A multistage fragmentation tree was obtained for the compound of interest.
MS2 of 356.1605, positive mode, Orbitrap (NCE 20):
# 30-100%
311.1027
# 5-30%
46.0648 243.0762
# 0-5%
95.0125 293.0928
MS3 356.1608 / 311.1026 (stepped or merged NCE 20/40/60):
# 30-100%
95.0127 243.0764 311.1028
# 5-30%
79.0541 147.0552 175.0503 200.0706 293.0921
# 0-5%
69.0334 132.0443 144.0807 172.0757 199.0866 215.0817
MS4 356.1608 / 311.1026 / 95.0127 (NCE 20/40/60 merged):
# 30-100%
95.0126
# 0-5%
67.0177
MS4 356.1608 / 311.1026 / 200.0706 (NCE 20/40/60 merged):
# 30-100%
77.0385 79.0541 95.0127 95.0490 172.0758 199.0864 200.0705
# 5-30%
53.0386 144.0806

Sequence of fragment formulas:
C19H22N3O4+, minus C2H7N gives C17H15N2O4+, minus C12H12N2O2 gives C5H3O2+
C19H22N3O4+, minus C2H7N gives C17H15N2O4+, minus C5H5NO2 gives C12H10NO2+
{"adduct": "[M+NH4]+", "formula": "C19H18N2O4", "smiles": "CN1C(=O)c2ccccc2Oc2ccc(C(=O)N3CCOCC3)cc21"}
